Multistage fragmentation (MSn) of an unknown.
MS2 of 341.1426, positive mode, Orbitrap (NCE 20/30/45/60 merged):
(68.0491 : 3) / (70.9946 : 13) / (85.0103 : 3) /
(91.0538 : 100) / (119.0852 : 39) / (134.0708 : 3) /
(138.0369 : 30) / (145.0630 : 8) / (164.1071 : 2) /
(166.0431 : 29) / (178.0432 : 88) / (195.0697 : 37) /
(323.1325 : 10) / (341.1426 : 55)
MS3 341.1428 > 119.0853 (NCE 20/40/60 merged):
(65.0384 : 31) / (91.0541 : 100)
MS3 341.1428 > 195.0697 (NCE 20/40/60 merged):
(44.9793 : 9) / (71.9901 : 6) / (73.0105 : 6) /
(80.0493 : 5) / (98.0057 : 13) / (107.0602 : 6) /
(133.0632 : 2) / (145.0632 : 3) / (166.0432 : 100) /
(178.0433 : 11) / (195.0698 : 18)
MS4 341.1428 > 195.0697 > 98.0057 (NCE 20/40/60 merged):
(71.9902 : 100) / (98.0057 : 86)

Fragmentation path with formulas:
C18H21N4OS+ -(C9H10N4OS)-> C9H11+
C18H21N4OS+ -(C10H10O)-> C8H11N4S+ -(C4H7N3)-> C4H4NS+
adduct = [M+H]+
formula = C18H20N4OS
smiles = CCC(C(=O)NCCc1csc(-n2cccn2)n1)c1ccccc1
